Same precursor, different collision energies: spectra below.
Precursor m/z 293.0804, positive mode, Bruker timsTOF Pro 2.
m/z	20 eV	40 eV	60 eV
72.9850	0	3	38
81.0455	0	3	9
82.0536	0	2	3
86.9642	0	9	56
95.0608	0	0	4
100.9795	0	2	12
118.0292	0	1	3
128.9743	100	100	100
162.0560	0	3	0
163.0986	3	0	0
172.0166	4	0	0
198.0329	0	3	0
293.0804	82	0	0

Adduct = [M+H]+
Formula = C13H13ClN4O2
Smiles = O=C(c1ccoc1Cl)N1CCN(c2cnccn2)CC1
Name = 2-[4-(2-chlorofuran-3-carbonyl)piperazin-1-yl]pyrazine
